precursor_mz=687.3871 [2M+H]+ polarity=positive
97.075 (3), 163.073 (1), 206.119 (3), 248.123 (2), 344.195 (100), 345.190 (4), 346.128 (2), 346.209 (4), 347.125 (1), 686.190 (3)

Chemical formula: C19H25N3O3
Q: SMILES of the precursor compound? Cc1n[nH]c(C)c1C1COCCN1C(=O)c1ccc(C(C)C)cc1O
Which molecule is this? 2-[3-(3,5-dimethyl-1H-pyrazol-4-yl)morpholine-4-carbonyl]-5-(propan-2-yl)phenol
Instrument: Bruker timsTOF Pro 2
Which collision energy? 20 eV
Collision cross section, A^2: 262.0
